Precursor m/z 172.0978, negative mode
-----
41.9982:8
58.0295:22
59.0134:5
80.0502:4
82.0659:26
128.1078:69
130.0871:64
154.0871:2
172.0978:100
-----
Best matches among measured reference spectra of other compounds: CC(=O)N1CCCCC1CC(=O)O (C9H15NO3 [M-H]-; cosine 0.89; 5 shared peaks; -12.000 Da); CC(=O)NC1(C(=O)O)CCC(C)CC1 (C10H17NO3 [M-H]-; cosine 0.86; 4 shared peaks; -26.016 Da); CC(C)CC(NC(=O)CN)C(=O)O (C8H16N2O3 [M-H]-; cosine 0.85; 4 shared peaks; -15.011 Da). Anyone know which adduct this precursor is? [M-H]-. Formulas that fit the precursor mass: C8H15NO3 (-0.7 ppm). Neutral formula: C8H15NO3. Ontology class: Lipids and lipid-like molecules > Fatty Acyls > Fatty acids and conjugates. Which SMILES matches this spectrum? O=C(O)CCCCCNC(C)=O. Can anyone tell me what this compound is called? 6-Acetamidohexanoic acid. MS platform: Orbitrap ID-X, MSn scans merged into one pseudo-MS2. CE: merged NCE 20/30/40/60.
